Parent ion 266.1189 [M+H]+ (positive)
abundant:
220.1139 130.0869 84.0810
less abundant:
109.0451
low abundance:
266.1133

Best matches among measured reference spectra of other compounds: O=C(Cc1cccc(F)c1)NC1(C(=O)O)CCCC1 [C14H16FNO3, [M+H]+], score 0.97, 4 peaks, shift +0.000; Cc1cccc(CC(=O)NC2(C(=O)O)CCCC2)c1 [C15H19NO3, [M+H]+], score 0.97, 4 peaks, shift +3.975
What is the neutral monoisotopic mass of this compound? 265.1114
What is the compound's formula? C14H16FNO3
Any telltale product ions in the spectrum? 109.0451 = fluorobenzyl
Structural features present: carboxylic acid; amide; benzene ring; aryl fluoride
Predicted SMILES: O=C(Cc1ccc(F)cc1)NC1(C(=O)O)CCCC1
Instrument: Bruker timsTOF Pro 2
CE: 20 eV
CCS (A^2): 154.8
